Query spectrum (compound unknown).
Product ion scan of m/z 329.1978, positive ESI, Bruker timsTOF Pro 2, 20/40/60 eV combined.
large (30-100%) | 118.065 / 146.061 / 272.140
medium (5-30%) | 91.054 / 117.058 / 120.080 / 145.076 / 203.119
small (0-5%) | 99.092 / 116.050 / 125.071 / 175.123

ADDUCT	[M+H]+
FORMULA	C18H24N4O2
SMILES	CCCCc1noc(CNc2cc(C(=O)NC3CC3)ccc2C)n1
